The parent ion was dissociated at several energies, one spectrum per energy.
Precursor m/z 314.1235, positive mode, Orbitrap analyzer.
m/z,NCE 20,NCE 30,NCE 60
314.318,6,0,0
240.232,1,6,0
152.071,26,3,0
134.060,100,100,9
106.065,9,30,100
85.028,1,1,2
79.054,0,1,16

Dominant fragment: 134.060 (C8H8NO+) at low energy, 106.065 (C7H8N+) at high energy.
1. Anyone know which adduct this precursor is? [M+H]+
2. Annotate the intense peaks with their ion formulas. 152.071 C8H10NO2+; 134.060 C8H8NO+; 106.065 C7H8N+; 79.054 C6H7+
3. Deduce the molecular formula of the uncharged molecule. C14H19NO7
4. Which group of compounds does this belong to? Lipids and lipid-like molecules > Fatty Acyls > Fatty acyl glycosides
5. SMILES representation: NC(=O)C(OC1OC(CO)C(O)C(O)C1O)c1ccccc1
